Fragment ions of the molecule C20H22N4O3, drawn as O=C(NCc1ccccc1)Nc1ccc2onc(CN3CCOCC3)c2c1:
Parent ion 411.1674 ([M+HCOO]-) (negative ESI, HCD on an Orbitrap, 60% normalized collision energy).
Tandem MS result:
• 44.9977,8
• 132.0323,100 "C7H4N2O-"
• 221.0713,25
